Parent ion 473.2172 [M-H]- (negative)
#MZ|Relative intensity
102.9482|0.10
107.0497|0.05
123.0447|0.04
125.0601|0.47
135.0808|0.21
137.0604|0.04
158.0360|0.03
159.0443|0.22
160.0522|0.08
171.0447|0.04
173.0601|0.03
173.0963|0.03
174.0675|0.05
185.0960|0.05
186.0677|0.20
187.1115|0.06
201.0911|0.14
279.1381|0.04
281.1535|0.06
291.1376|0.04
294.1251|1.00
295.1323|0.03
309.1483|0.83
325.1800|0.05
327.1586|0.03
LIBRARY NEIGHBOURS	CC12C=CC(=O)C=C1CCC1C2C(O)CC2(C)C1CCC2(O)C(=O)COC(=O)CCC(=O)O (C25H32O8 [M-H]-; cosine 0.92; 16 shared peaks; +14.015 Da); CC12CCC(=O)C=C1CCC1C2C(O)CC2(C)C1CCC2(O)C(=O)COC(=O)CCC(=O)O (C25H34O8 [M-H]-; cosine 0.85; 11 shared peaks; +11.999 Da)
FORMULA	C26H34O8
SMILES	CC1CC2C(C(O)CC3(C)C2CCC3(O)C(=O)COC(=O)CCC(=O)O)C2(C)C=CC(=O)C=C12
NAME	Methylprednisolone hemisuccinate
INSTRUMENT	Orbitrap ID-X
COLLISION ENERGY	NCE 60
